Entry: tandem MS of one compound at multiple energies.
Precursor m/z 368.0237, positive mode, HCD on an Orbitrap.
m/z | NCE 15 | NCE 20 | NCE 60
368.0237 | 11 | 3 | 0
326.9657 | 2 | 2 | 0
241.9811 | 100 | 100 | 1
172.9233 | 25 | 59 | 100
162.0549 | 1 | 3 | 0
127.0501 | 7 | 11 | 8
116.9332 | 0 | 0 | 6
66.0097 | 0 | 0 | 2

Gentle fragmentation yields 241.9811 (C9H9BrNO2+) as the main ion, while stronger fragmentation makes 172.9233 (C5H2BrO2+) the main ion.
Adduct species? [M+H]+. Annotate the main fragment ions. 241.9811 C9H9BrNO2+, 172.9233 C5H2BrO2+, 127.0501 C5H7N2O2+. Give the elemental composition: C14H14BrN3O4. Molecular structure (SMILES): COc1nccnc1OC1CCN(C(=O)c2ccc(Br)o2)C1.
